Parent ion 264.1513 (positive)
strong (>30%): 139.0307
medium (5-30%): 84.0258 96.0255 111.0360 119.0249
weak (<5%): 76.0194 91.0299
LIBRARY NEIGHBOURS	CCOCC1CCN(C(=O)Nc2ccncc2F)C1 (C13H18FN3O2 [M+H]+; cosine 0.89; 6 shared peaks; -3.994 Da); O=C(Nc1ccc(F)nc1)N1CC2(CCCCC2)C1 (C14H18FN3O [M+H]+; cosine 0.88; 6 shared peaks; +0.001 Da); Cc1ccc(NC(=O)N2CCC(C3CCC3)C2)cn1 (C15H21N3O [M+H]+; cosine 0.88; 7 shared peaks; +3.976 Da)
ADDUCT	[M+H]+
FORMULA	C14H18FN3O
FRAGMENTS	139.0307 C6H4FN2O+, 119.0249 C6H3N2O+, 96.0255 C5H3FN+
RDBE	7
SMILES	O=C(Nc1cncc(F)c1)N1CC2(CCCCC2)C1
INSTRUMENT	Bruker timsTOF Pro 2
COLLISION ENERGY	60 eV
CCS	168.9
